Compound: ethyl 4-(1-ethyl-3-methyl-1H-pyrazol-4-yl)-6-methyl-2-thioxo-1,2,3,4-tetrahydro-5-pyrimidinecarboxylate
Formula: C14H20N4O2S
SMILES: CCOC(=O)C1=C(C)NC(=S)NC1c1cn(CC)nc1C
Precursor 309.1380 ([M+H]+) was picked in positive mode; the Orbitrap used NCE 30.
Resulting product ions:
**s >30%** 309.1378 [C14H21N4O2S+]	250.1549 [C13H20N3O2+]	204.1131 [C11H14N3O+]	199.0535 [C8H11N2O2S+]	176.1182 [C10H14N3+]	171.0222 [C6H7N2O2S+]	111.0915 [C6H11N2+]
**m 5-30%** 155.0636 [C7H11N2S+]
